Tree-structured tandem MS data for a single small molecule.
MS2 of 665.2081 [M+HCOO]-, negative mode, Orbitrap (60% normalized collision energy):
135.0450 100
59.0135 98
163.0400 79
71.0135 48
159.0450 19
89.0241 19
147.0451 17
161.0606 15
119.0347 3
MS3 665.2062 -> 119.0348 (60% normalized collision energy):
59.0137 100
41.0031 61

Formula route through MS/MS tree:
C31H37O16- -(C27H30O12)-> C4H7O4-
Q: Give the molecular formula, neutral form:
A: C30H36O14
Q: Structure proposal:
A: CC1=CC(=O)C2(OC3OC(C)C(O)C(O)C3OC(=O)C=Cc3ccccc3)C=COC(OC3OC(CO)C(O)C(O)C3O)C12
